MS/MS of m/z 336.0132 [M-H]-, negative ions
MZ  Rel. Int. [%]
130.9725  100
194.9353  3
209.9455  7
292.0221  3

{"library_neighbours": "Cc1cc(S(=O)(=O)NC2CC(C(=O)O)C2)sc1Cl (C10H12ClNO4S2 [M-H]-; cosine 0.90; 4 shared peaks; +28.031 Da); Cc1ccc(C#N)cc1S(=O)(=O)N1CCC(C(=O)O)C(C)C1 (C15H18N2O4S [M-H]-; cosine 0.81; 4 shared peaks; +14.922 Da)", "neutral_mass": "337.0209", "candidate_formulas": "C12H16ClNO4S2 (-1.3 ppm), C8H4ClF4N9 (-2.8 ppm), C8H17FNO6PS2 (-4.2 ppm), C10H13ClFN5OS2 (-8.7 ppm), C13H5F6NO3 (+9.2 ppm); 104 CHNOPSFCl formulas within 10 ppm", "formula": "C12H16ClNO4S2", "fragments": "209.9455 C5H5ClNO2S2-, 194.9353 C5H4ClO2S2-, 130.9725 C5H4ClS-", "smiles": "Cc1cc(S(=O)(=O)N2CCC(C(=O)O)C(C)C2)sc1Cl", "name": "1-[(5-chloro-4-methylthiophen-2-yl)sulfonyl]-3-methylpiperidine-4-carboxylic acid", "instrument": "Bruker timsTOF Pro 2", "collision_energy": "40 eV", "ccs": "180.6"}
